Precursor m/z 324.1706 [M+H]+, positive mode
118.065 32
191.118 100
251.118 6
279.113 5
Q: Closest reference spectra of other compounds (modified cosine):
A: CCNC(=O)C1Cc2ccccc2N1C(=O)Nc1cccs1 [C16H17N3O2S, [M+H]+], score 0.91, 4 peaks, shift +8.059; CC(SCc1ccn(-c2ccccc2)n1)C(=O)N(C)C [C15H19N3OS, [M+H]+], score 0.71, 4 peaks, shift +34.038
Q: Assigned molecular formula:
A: C19H21N3O2
Q: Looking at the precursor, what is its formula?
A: C19H22N3O2+
Q: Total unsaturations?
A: 11
Q: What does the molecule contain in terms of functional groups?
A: amide, urea, benzene ring
Q: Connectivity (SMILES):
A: CCNC(=O)C1Cc2ccccc2N1C(=O)NCc1ccccc1
Q: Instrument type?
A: Orbitrap ID-X
Q: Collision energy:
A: NCE 15
